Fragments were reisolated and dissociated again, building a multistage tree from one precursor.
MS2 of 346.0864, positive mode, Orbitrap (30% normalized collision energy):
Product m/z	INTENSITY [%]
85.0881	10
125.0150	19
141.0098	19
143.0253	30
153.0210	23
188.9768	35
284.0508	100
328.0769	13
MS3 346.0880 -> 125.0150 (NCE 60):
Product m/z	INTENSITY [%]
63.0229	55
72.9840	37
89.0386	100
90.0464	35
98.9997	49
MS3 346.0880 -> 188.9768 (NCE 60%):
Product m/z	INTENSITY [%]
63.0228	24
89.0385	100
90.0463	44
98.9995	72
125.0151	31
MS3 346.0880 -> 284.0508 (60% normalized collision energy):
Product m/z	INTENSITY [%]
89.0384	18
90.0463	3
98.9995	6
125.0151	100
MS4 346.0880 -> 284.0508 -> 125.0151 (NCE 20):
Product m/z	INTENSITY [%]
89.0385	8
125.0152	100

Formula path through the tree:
C15H21ClNO4S+ -(C8H15NO4S)-> C7H6Cl+
C15H21ClNO4S+ -(C8H15NO2)-> C7H6ClO2S+
C15H21ClNO4S+ -(C2H6O2)-> C13H15ClNO2S+ -(C6H9NO2S)-> C7H6Cl+
Question: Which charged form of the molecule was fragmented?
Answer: [M+H]+
Question: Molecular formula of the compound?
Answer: C15H20ClNO4S
Question: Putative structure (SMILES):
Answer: Cc1ccc(Cl)cc1S(=O)(=O)N1CCCC(CCC(=O)O)C1
Question: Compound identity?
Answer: 3-[1-(5-chloro-2-methylbenzenesulfonyl)piperidin-3-yl]propanoic acid
